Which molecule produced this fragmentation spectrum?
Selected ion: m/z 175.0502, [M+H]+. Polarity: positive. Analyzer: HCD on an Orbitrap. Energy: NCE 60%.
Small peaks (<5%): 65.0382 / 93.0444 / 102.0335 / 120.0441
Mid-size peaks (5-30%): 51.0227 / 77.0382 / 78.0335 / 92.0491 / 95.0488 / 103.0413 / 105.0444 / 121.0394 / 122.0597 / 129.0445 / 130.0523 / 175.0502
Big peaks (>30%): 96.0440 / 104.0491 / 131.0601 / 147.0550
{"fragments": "147.0550 C8H7N2O+, 131.0601 C8H7N2+, 130.0523 C8H6N2+", "formula": "C9H6N2O2", "smiles": "O=C(O)c1ccnc2ncccc12"}
